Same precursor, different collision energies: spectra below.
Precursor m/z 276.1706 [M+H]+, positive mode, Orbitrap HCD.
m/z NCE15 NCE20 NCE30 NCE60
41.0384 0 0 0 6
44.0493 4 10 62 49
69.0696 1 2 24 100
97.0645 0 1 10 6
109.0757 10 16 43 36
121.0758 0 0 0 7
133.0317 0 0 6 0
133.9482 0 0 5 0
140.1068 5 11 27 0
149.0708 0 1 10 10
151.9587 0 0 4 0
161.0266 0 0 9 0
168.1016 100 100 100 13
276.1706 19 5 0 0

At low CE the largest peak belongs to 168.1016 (C9H14NO2+); by high CE, 69.0696 (C5H9+) is largest.
Proposed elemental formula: C15H21N3O2
Suggested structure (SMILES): Cc1ccnc(NC(=O)CN(C)C(=O)C2CCCC2)c1
